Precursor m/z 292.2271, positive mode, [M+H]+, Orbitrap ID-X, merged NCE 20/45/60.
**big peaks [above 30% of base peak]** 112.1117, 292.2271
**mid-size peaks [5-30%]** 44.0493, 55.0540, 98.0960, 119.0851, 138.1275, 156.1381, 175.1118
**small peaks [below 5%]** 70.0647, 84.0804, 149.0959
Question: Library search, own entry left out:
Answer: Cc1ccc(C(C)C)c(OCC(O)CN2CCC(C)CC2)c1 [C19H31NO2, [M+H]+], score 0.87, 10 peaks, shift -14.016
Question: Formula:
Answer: C18H29NO2
Question: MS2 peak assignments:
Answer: 156.1381 C9H18NO+; 138.1275 C9H16N+; 112.1117 C7H14N+; 98.0960 C6H12N+; 44.0493 C2H6N+
Question: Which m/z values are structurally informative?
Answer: 84.0804 = tetrahydropyridinium (piperidine type)
Question: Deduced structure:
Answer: Cc1cc(C)c(C)c(OCC(O)CN2CCCCC2C)c1
